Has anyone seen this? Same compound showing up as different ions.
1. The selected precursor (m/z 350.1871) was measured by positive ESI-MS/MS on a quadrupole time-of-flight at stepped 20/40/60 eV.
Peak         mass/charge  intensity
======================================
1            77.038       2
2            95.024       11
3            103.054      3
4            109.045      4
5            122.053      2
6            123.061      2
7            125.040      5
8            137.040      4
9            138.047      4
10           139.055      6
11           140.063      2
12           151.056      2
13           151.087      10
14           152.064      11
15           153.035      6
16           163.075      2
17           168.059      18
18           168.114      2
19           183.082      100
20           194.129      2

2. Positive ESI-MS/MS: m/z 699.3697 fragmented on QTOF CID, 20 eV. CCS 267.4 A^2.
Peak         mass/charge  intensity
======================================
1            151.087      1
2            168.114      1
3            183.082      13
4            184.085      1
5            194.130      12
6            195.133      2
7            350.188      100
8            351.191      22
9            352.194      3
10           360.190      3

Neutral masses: 349.1798 from 350.1871 as [M+H]+; 349.1812 from 699.3697 as [2M+H]+.
Which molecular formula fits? C18H24FN3O3
Which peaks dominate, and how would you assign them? from the [M+H]+ precursor, 183.082 C10H12FO2+; 153.035 C8H6FO2+; 139.055 C8H8FO+; 125.040 C7H6FO+; 95.024 C4H3N2O+
Please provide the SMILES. C(=O)(NC(C)c1cc(OC)c(OC)cc1F)c1cnn(C(C)(C)C)c1
